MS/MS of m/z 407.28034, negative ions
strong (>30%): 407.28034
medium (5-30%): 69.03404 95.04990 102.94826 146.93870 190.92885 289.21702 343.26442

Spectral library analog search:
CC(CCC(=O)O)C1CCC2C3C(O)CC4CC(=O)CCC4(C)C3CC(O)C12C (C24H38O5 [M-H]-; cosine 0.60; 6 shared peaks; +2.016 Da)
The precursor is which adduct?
[M-H]-
neutral_monoisotopic_mass:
408.2876
Determine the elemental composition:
C24H40O5
Fragmentation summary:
343.26442 C23H35O2-, 289.21702 C19H29O2-, 95.04990 C6H7O-, 69.03404 C4H5O-
Calculate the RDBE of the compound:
5
What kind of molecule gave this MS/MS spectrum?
Bile acids, alcohols and derivatives
What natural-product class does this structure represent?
Terpenoids > Steroids > Cholane steroids
What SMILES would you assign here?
CC(CCC(=O)O)C1CCC2C3C(O)CC4CC(O)CCC4(C)C3CC(O)C12C
Best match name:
cholic acid
Source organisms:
Homo sapiens, Caenorhabditis elegans
MS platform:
Orbitrap ID-X
Which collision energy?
merged NCE 20/60
